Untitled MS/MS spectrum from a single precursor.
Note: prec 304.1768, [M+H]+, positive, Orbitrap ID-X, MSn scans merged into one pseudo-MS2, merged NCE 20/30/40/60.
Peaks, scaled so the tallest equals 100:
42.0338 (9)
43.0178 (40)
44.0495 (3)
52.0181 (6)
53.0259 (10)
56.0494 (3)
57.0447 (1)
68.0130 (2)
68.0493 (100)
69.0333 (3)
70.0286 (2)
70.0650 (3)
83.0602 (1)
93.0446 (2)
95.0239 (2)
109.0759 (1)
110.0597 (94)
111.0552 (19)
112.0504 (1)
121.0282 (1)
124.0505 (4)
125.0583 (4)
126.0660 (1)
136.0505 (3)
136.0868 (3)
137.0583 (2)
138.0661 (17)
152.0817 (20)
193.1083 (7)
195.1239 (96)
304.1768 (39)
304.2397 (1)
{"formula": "C15H21N5O2", "smiles": "N1(Cc2c(C)noc2C)CCN(c2cc(OC)ncn2)CC1", "name": "4-{4-[(3,5-dimethyl-1,2-oxazol-4-yl)methyl]piperazin-1-yl}-6-methoxypyrimidine"}
